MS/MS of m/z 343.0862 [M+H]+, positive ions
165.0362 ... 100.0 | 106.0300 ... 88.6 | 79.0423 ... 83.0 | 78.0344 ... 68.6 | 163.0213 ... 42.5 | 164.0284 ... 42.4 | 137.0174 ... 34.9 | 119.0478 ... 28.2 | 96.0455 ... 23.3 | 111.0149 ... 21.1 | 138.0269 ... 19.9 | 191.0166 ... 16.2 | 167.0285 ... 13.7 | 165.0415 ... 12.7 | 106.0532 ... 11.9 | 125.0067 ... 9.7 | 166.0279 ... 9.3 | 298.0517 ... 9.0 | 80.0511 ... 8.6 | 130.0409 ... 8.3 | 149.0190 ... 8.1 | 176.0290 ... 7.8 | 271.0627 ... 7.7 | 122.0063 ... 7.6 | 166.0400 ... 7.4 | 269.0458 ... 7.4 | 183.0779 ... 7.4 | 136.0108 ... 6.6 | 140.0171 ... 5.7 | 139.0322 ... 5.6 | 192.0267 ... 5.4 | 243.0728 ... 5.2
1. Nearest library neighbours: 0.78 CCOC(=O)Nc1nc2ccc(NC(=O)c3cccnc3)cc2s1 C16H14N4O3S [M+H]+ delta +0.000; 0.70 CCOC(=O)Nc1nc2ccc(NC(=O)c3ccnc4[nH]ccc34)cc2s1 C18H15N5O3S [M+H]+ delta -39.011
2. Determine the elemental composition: C16H14N4O3S
3. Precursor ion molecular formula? C16H15N4O3S+
4. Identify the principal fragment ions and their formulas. 167.0285 C7H7N2OS+, 164.0284 C7H6N3S+, 106.0300 C6H4NO+, 79.0423 C5H5N+, 78.0344 C5H4N+
5. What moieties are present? amide; carbamate; benzene ring; pyridine; thiazole
6. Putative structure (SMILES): CCOC(=O)Nc1nc2ccc(NC(=O)c3ccncc3)cc2s1
7. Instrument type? Bruker timsTOF Pro 2
8. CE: 60 eV
9. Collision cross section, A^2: 187.8
